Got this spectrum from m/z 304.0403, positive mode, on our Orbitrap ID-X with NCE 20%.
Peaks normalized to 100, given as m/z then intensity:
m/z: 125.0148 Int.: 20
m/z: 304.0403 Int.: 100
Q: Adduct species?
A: [M+H]+
Q: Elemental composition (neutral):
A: C15H11Cl2N3
Q: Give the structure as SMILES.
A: Clc1ccc(CNc2ncnc3ccc(Cl)cc23)cc1
